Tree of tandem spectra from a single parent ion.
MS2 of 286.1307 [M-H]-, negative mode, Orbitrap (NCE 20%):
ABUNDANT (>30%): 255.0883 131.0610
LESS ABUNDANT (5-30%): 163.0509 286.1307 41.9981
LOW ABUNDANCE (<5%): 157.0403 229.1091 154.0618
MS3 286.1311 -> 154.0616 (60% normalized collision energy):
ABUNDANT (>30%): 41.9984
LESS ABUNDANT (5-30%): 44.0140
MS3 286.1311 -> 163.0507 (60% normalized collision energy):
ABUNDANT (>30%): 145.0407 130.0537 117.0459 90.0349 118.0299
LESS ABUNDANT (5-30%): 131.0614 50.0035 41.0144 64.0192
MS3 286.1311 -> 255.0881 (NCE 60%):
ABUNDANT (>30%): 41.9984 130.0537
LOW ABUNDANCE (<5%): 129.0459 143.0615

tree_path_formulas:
C14H16N5O2- -(C8H8N2)-> C6H8N3O2-
C14H16N5O2- -(CH5N)-> C13H11N4O2-
- Determine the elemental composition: C14H17N5O2
- SMILES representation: CNC(=O)NC1CN(C(=O)Cc2ccc3cn[nH]c3c2)C1
